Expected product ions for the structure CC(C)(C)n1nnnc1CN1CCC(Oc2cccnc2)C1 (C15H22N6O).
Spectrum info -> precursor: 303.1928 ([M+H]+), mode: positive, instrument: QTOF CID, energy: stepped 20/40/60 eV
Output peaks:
70.066/47[C4H8N+] 82.066/63[C5H8N+] 83.073/97[C5H9N+] 96.045/63[C5H6NO+] 120.045/23[C7H6NO+] 124.088/36[C6H10N3+] 152.094/69[C6H10N5+] 165.103/52[C9H13N2O+] 177.103/999[C10H13N2O+] 247.131/231[C11H15N6O+] 303.194/62[C15H23N6O+]
